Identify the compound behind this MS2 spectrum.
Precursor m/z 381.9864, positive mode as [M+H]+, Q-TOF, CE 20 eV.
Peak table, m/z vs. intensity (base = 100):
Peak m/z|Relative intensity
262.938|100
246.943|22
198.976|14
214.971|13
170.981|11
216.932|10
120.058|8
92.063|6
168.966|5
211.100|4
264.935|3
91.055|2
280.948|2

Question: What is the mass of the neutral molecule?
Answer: 380.9783
Question: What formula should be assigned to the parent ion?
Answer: C14H13BrN3O3S+
Question: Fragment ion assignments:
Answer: 262.938 C8H8BrO3S+, 246.943 C8H8BrO2S+, 216.932 C7H6BrOS+, 198.976 C8H8BrO+, 170.981 C7H8Br+
Question: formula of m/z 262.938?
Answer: C8H8BrO3S+
Question: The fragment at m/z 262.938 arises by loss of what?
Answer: C6H5N3
Question: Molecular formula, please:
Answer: C14H12BrN3O3S
Question: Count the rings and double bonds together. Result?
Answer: 10
Question: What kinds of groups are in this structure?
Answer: methoxy, benzene ring, aryl bromide
Question: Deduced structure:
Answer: COc1cc(C)c(Br)cc1S(=O)(=O)n1nnc2ccccc21
